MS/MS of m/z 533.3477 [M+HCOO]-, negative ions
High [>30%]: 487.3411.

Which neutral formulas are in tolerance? C20H46F2N6O5 (-0.6 ppm), C30H48O5 (-1.4 ppm), C23H45F5N4O (-3.8 ppm), C23H46ClFN8 (-4.7 ppm); 25 CHNOPSFCl formulas within 5 ppm. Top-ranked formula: C30H48O5. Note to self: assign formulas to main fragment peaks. 487.3411 C30H47O5-. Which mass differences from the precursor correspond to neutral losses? CH2O2 (formic acid from the adduct) to 487.3411. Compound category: Lipids and lipid-like molecules > Prenol lipids > Triterpenoids. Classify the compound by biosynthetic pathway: Terpenoids; Triterpenoids; Ursane and Taraxastane triterpenoids. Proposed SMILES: CC1CCC2(C(=O)O)CCC3(C)C(=CCC4C5(C)CC(O)C(O)C(C)(C)C5CCC43C)C2C1(C)O. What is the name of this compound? Tormentic acid. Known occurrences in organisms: Eriobotrya japonica, Musanga cecropioides, Perilla frutescens, Sanguisorba officinalis and others. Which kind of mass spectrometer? Orbitrap ID-X. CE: NCE 20.
